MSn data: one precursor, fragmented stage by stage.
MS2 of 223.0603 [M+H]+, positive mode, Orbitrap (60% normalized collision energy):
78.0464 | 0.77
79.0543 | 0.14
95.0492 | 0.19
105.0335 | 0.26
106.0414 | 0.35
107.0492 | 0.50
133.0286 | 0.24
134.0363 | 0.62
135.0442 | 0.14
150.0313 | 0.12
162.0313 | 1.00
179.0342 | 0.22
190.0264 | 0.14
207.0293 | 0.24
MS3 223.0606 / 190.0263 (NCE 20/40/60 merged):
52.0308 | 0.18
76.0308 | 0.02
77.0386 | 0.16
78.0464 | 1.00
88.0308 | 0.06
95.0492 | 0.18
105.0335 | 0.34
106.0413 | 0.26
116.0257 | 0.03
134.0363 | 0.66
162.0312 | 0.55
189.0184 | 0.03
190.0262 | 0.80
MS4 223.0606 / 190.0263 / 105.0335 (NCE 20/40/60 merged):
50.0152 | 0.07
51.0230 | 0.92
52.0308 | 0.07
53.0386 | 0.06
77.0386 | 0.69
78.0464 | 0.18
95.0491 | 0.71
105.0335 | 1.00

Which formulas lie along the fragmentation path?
C11H11O5+, minus CH5O gives C10H6O4+
Molecular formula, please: C11H10O5
Can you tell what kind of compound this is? Phenylpropanoids and polyketides > Coumarins and derivatives > Hydroxycoumarins
Translate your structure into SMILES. COc1cc2ccc(=O)oc2c(OC)c1O
What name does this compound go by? Isofraxidin
